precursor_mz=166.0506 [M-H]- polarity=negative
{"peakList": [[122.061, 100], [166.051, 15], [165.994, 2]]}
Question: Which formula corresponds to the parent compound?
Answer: C8H9NO3
Question: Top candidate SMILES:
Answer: C(=O)(O)c1c(C)cc(=O)[nH]c1C
Question: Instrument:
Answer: Orbitrap ID-X
Question: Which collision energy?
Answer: NCE 15
